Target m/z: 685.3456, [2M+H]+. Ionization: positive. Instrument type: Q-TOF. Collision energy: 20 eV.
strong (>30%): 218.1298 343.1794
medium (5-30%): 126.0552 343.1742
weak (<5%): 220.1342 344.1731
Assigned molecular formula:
C18H22N4O3
Main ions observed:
218.1298 C12H16N3O+, 126.0552 C6H8NO2+
Q: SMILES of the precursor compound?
C1CC1C(=O)NCC(=O)Nc1ccc(-c2noc(C(C)(C)C)n2)cc1
